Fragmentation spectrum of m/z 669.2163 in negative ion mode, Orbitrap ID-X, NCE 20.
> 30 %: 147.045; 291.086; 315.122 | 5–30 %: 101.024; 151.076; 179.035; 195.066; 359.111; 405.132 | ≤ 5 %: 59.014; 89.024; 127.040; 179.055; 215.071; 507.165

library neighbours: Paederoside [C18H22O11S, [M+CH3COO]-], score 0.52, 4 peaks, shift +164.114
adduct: [M-H]-
formula: C34H38O14
precursor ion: C34H37O14-
fragments: 405.132 C24H21O6-, 359.111 C19H19O7-, 315.122 C18H19O5-, 291.086 C15H15O6-, 147.045 C9H7O2-
smiles: O=C(CC1C(C(=O)OC)=COC(OC2OC(CO)C(O)C(O)C2O)C1=CCOC(=O)C=Cc1ccccc1)OCCc1ccc(O)cc1
